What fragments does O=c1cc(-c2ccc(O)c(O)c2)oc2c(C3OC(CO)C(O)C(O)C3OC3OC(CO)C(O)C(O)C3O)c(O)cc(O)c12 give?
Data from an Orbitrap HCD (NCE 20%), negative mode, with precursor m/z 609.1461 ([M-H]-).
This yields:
301.107=0.07, 309.040=0.06 = C17H9O6-, 327.050=0.53 = C17H11O7-, 357.061=0.54 = C18H13O8-, 429.082=0.47 = C21H17O10-, 489.102=0.19 = C23H21O12-, 609.146=1.00 = C27H29O16-
